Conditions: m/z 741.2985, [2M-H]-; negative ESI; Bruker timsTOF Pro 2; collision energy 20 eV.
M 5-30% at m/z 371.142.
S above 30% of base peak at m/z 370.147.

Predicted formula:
C21H22FNO4
Elemental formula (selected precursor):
C42H43F2N2O8-
